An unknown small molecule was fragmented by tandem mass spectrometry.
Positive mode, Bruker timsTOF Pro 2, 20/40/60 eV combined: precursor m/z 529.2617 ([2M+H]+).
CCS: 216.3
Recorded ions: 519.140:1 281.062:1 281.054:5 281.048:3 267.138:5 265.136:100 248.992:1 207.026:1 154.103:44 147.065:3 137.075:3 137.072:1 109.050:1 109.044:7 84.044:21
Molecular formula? C14H17FN2O2. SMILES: O=C1CCC(C(=O)NCCCc2cccc(F)c2)N1. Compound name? N-[3-(3-fluorophenyl)propyl]-5-oxopyrrolidine-2-carboxamide.
